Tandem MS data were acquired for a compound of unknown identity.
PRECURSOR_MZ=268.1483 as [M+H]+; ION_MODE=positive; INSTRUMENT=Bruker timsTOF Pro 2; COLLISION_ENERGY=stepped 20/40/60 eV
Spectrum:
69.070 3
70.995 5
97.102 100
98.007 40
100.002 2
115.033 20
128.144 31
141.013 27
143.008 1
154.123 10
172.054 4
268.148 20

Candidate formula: C13H21N3OS. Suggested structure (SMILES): C1CCCCCC1N(C)C(=O)NCc1cscn1.
